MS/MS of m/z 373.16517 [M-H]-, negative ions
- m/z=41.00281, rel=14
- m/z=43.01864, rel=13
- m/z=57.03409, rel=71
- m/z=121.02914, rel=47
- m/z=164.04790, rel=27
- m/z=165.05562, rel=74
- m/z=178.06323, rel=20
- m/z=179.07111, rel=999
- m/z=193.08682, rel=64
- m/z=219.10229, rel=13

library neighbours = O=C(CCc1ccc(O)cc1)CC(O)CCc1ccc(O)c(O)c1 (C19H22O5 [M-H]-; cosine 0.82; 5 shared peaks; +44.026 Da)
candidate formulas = C15H19FN10O (-0.8 ppm), C21H26O6 (-1.3 ppm), C19H26ClF3N2 (-3.2 ppm), C15H32Cl2N2O4 (-3.9 ppm), C15H31ClO8 (+4.5 ppm); 40 CHNOPSFCl formulas within 5 ppm
formula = C21H26O6
fragments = 193.08682 C11H13O3-; 179.07111 C10H11O3-; 165.05562 C9H9O3-; 121.02914 C7H5O2-; 57.03409 C3H5O-
np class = Shikimates and Phenylpropanoids > Diarylheptanoids > Linear diarylheptanoids
smiles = COc1cc(CCC(=O)CC(O)CCc2ccc(O)c(OC)c2)ccc1O
name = (5S)-5-hydroxy-1,7-bis(4-hydroxy-3-methoxyphenyl)heptan-3-one
main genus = Zingiber
instrument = Orbitrap ID-X
collision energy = NCE 30%
